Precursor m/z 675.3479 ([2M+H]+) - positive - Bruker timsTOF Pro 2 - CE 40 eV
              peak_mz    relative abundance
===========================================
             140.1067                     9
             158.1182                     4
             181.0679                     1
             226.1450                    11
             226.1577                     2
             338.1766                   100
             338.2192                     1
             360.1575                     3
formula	C18H24FNO4
smiles	C1CC(CCC(=O)O)CN(C(=O)CCCOc2ccccc2F)C1
